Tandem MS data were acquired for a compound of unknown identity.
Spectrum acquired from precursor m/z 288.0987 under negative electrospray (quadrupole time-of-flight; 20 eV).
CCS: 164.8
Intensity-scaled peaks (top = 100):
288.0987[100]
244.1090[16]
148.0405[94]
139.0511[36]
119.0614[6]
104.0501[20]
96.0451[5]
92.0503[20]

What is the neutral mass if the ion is [M-H]-? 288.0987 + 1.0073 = 289.1060 Da.
31 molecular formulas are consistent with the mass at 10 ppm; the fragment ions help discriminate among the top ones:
C14H15N3O4 -1.0 ppm, 100%
C9H16ClN7O2 +2.0 ppm, 92%
C10H11N9O2 +8.3 ppm, 92%
Since C14H15N3O4 explains more fragment intensity than any rival, it was chosen (-1.0 ppm, RDBE 9).
Product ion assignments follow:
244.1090 C13H14N3O2-, loss of carbon dioxide (CO2)
148.0405 C8H6NO2-, loss of C6H8N2O2
139.0511 C6H7N2O2-, loss of C8H7NO2
119.0614 C7H7N2-, loss of C7H7NO4
104.0501 C7H6N-, loss of C7H8N2O4
96.0451 C5H6NO-, loss of C9H8N2O3
92.0503 C6H6N-, loss of C8H8N2O4
Substructures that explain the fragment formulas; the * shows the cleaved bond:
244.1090 *C(Cc1ccncc1)NC(=O)c1c(C)noc1C
148.0405 *C(Cc1ccncc1)C(=O)O
139.0511 *NC(=O)c1c(C)noc1C
119.0614 *NC(*)Cc1ccncc1
We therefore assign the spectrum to Cc1noc(C)c1C(=O)NC(Cc1ccncc1)C(=O)O, a compound of formula C14H15N3O4.
